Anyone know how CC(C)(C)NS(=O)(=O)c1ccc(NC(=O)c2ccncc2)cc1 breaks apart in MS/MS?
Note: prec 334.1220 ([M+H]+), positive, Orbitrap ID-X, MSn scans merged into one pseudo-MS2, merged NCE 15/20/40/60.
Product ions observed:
Ion m/z;int %;label
334.122;4;C16H20N3O3S+
278.059;100;C12H12N3O3S+
261.033;52;C12H9N2O3S+
213.066;5;
199.086;11;C12H11N2O+
198.079;3;C12H10N2O+
197.071;29;C12H9N2O+
168.068;2;
106.029;50;C6H4NO+
96.044;3;
93.033;13;
79.041;13;C5H5N+
78.034;31;C5H4N+
65.038;26;
57.070;5;C4H9+
51.023;19;
50.015;2;
